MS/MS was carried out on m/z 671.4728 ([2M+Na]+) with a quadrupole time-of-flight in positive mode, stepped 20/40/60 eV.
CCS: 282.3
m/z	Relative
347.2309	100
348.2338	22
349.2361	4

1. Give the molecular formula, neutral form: C18H32N2O3
2. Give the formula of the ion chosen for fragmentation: C36H64N4NaO6+
3. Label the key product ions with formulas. 347.2309 C18H32N2NaO3+
4. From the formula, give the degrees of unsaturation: 4
